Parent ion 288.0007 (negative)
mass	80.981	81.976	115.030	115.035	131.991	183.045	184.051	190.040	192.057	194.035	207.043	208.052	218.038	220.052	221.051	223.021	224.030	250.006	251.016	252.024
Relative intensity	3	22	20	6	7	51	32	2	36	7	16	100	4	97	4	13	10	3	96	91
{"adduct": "[M-H]-", "candidate_formulas": "C5H10Cl2FN7S (+0.1 ppm), C13H8ClN3OS (+1.1 ppm), C10H3N5O6 (-1.2 ppm), C7H10ClF2N3O3S (-6.8 ppm), C6H13ClN3O4PS (+9.3 ppm); 50 CHNOPSFCl formulas within 10 ppm", "formula": "C13H8ClN3OS", "neutral_losses": "ClH (hydrogen chloride) to 252.024", "smiles": "O=c1[nH]c(C=Cc2ccc(Cl)s2)nc2cnccc12", "instrument": "Bruker timsTOF Pro 2", "collision_energy": "40 eV", "ccs": "164.7"}
